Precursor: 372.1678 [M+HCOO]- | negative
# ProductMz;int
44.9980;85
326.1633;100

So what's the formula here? C17H21N5O2. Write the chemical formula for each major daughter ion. 326.1633 C17H20N5O2-. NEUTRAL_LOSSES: CH2O2 (formic acid from the adduct) to 326.1633. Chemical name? N-({5H,6H,7H,8H-[1,2,4]triazolo[4,3-a]pyridin-3-yl}methyl)-2,3,4,5-tetrahydro-1,4-benzoxazepine-5-carboxamide. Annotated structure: O=C(NCc1nnc2n1CCCC2)C1NCCOc2ccccc21. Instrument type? Orbitrap ID-X. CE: NCE 15.
